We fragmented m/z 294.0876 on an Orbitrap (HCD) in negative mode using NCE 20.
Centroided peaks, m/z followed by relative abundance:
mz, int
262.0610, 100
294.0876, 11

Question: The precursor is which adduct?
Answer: [M-H]-
Question: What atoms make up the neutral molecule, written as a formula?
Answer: C16H13N3O3
Question: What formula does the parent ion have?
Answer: C16H12N3O3-
Question: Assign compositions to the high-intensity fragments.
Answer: 262.0610 C15H8N3O2-
Question: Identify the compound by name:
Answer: mebendazole
Question: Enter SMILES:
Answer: COC(=O)Nc1nc2ccc(C(=O)c3ccccc3)cc2[nH]1
